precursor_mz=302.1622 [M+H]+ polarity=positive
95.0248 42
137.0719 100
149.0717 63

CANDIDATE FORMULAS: C15H19N5O2 (+3.5 ppm), C11H25ClFN3O3 (-6.4 ppm), C10H19F4N5O (+7.8 ppm), C12H25F2NO3S (+8.6 ppm); 22 CHNOPSFCl formulas within 10 ppm
FORMULA: C15H19N5O2
FRAGMENTS: 149.0717 C8H9N2O+, 137.0719 C7H9N2O+, 95.0248 C4H3N2O+
SMILES: c1(CNC(=O)c2cnn(C3CCC3)c2)cc2n(n1)CCCO2
INSTRUMENT: Bruker timsTOF Pro 2
COLLISION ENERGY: 40 eV
CCS: 177.6
